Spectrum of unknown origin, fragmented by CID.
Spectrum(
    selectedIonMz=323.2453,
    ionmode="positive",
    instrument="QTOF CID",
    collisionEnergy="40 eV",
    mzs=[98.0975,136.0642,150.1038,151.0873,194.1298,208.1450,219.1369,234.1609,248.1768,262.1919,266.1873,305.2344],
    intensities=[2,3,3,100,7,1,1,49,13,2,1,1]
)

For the [M+H]+ case the neutral comes to 323.2453 - 1.0073 = 322.2380 Da.
formula_candidates=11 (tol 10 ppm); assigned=C17H30N4O2; error=+3.6 ppm; rdbe=5
Sub-formulas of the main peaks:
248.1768 C14H22N3O+, loss of C3H9NO
234.1609 C13H20N3O+, loss of C4H11NO
194.1298 C10H16N3O+, loss of C7H15NO
151.0873 C8H11N2O+, loss of C9H20N2O
150.1038 C8H12N3+, loss of C9H19NO2
Matched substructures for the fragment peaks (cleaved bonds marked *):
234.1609 *CCN(CC(*)C)C(=O)c1cc(C(C)C)n(C)n1
151.0873 *C(=O)c1cc(C(C)C)n(C)n1
We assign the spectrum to 2-methyl-1-{2-methyl-4-[1-methyl-5-(propan-2-yl)-1H-pyrazole-3-carbonyl]piperazin-1-yl}propan-2-ol, formula C17H30N4O2, SMILES CC(C)c1cc(C(=O)N2CCN(CC(C)(C)O)C(C)C2)nn1C.
